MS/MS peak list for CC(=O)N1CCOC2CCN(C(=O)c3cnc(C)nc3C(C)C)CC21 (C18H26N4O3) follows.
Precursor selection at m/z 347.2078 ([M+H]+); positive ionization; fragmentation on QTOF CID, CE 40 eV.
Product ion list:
**INTENSE (30-100%)** 163.0873
**MODERATE (5-30%)** 135.0927 / 145.0769 / 185.1296
**FAINT (0-5%)** 94.0655 / 118.0658
Collision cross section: 181.7
